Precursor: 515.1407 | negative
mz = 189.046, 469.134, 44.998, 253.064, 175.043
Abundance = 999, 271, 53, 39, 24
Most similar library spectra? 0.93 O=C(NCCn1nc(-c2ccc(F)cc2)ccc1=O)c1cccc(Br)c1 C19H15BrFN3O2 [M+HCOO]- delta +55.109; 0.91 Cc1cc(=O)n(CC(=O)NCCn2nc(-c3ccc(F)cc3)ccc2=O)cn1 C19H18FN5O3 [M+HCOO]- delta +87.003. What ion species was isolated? [M+HCOO]-. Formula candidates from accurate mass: C23H23FN4O4S (+0.2 ppm), C14H26N6O10S (-1.3 ppm), C25H25Cl2FN4 (-3.3 ppm), C16H20F2N10O3S (+3.5 ppm), C14H22F4N10S2 (+3.9 ppm); 178 CHNOPSFCl formulas within 5 ppm. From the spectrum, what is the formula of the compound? C23H23FN4O4S. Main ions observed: 469.134 C23H22FN4O4S-, 253.064 C11H13N2O3S-. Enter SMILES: O=C(NCCn1nc(-c2ccc(F)cc2)ccc1=O)c1ccc(S(=O)(=O)N2CCCC2)cc1. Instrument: Orbitrap ID-X. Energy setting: stepped or merged NCE 15/20/60.
